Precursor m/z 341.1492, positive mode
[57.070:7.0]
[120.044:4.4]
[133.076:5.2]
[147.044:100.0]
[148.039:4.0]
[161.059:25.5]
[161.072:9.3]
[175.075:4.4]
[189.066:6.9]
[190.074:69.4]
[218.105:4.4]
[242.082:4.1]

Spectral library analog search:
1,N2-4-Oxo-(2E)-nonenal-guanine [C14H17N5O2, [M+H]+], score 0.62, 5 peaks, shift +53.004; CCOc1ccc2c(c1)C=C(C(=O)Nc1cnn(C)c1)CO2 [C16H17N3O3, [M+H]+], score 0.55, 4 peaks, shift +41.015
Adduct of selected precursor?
[M+H]+
Formulas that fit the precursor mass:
C19H20N2O4 (-1.1 ppm), C15H24F3O3P (+1.2 ppm), C14H20F4N2O3 (+2.7 ppm), C12H26ClN4O3P (-3.5 ppm), C12H17F5N6 (-4.6 ppm); 30 CHNOPSFCl formulas within 5 ppm
Which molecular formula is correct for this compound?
C19H20N2O4
Determine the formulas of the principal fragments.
218.105 C12H14N2O2+; 190.074 C10H10N2O2+; 189.066 C10H9N2O2+; 161.072 C9H9N2O+
Detected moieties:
phenol, methoxy, benzene ring, pyrazole
Compound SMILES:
CCOc1ccc(-c2n[nH]c(C)c2Oc2cccc(OC)c2)c(O)c1
MS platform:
Orbitrap ID-X
Which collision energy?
NCE 60%
